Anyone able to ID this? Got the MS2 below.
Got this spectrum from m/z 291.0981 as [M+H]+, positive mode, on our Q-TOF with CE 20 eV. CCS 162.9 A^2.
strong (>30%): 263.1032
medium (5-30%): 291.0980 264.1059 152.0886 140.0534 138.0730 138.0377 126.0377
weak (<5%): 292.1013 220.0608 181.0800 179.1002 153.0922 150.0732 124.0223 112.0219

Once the [M+H]+ adduct is accounted for, M = 291.0981 - 1.0073 = 290.0908 Da.
Mass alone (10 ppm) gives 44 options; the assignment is C12H16F2N2O2S, error +2.6 ppm, RDBE 5.
Peak-by-peak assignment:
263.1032 C11H17F2N2OS+, loss of carbon monoxide (CO)
152.0886 C6H12F2NO+, loss of C6H5NOS
138.0730 C5H10F2NO+, loss of C7H7NOS
138.0377 C7H8NS+, loss of C5H9F2NO2
126.0377 C6H8NS+, loss of C6H9F2NO2
Substructure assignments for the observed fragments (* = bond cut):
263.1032 *CN(CCOCC(F)F)CCN(*)c1cccs1
126.0377 *CCN(*)c1cccs1
Answer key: 4-[2-(2,2-difluoroethoxy)ethyl]-1-(thiophen-2-yl)piperazin-2-one (C12H16F2N2O2S); SMILES C(OCCN1CCN(c2cccs2)C(=O)C1)C(F)F
